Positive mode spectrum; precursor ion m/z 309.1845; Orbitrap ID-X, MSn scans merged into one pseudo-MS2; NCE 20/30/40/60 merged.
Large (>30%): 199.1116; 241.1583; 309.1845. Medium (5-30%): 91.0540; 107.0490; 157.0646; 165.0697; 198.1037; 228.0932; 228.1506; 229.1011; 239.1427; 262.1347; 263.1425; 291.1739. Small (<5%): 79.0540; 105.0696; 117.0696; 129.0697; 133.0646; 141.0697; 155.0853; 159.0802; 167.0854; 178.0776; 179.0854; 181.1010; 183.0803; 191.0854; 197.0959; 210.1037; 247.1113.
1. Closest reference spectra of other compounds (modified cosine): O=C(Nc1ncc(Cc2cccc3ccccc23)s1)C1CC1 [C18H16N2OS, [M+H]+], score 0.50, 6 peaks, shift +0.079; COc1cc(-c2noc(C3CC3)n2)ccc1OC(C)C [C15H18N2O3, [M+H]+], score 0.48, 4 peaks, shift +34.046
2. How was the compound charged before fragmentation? [M+H]+
3. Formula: C21H24O2
4. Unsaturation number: 10
5. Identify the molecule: Gestrinone
6. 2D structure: C#CC1(O)CCC2C3CCC4=CC(=O)CCC4=C3C=CC21CC
